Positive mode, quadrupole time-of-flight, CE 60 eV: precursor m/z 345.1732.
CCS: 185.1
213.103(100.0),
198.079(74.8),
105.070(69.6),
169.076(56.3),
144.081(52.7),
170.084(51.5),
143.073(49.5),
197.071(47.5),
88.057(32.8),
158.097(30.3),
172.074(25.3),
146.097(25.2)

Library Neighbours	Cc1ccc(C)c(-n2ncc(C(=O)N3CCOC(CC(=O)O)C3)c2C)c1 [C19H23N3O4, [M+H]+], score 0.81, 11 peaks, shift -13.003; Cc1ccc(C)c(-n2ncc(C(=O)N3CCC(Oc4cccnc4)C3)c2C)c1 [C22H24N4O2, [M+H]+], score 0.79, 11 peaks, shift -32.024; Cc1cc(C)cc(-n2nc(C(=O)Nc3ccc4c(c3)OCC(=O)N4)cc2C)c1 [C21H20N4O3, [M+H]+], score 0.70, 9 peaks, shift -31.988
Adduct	[M+H]+
Formula	C18H21FN4O2
Fragments	105.070 C8H9+; 88.057 C4H7FN+
Smiles	Cc1ccc(C)c(-n2ncc(C(=O)N3CC(F)CC3C(N)=O)c2C)c1
